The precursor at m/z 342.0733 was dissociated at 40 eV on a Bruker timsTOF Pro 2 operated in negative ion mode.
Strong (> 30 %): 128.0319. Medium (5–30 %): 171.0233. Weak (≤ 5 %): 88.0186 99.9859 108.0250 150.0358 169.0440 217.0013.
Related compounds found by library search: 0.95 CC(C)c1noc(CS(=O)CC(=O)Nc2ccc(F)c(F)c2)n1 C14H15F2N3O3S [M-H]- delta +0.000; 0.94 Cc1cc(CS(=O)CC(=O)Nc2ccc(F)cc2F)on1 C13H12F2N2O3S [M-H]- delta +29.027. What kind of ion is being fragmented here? [M-H]-. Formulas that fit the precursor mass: C14H15F2N3O3S (+1.0 ppm), C18H18NO2PS (+2.9 ppm), C9H16ClF2N7OS (+3.5 ppm), C10H22N3O4PS2 (+4.8 ppm), C16H14ClN5O2 (-8.8 ppm); 91 CHNOPSFCl formulas within 10 ppm. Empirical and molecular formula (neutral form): C14H15F2N3O3S. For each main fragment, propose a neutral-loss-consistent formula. 171.0233 C6H7N2O2S-; 128.0319 C6H4F2N-; 108.0250 C6H3FN-. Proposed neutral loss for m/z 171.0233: C8H7F2NO. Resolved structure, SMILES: C(=O)(CS(=O)Cc1nc(C(C)C)no1)Nc1cc(F)ccc1F.
